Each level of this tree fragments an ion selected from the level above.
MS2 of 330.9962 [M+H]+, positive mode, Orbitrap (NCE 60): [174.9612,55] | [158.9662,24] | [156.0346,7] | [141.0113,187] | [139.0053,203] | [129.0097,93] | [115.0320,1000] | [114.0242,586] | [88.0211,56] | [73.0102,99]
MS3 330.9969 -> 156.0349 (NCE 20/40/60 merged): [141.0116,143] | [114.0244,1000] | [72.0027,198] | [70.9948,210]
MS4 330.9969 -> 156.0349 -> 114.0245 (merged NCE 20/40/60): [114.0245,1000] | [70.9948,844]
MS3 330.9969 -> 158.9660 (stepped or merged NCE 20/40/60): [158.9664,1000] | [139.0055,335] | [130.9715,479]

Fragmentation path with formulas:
C12H12ClN2O3S2+ -(C6H4ClO2S)-> C6H8N2OS+ -(C2H2O)-> C4H6N2S+
C12H12ClN2O3S2+ -(C6H8N2O2S)-> C6H4ClOS+
1. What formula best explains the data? C12H11ClN2O3S2
2. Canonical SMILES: Cc1csc(NC(=O)CS(=O)(=O)c2ccc(Cl)cc2)n1
3. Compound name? 2-[(4-chlorophenyl)sulfonyl]-N-(4-methyl-1,3-thiazol-2-yl)acetamide
